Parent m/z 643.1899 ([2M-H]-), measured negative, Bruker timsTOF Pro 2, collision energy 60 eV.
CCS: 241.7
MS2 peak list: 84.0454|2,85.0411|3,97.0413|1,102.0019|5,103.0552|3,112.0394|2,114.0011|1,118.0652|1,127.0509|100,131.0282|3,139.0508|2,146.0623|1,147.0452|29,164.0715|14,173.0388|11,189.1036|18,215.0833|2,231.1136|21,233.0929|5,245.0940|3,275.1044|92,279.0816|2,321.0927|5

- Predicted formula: C15H18N2O4S
- Main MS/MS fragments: 275.1044 C14H15N2O4-, 231.1136 C13H15N2O2-, 189.1036 C11H13N2O-, 147.0452 C9H7O2-, 127.0509 C5H7N2O2-
- Output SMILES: CC(=O)N1CSCC1C(=O)NC(CC(=O)O)c1ccccc1
- Identify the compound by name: 3-[(3-acetyl-1,3-thiazolidin-4-yl)formamido]-3-phenylpropanoic acid
